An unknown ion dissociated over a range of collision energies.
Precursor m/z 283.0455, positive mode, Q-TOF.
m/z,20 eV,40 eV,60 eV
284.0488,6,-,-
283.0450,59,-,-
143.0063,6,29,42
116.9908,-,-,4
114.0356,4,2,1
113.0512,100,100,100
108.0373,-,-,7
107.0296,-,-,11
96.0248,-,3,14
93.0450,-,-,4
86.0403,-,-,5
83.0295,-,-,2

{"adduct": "[M+H]+", "fragments": "143.0063 C7H5ClF+, 113.0512 C5H6FN2+, 107.0296 C7H4F+, 96.0248 C5H3FN+", "formula": "C13H9ClF2N2O", "smiles": "O=C(Cc1c(F)cccc1Cl)Nc1ccncc1F"}
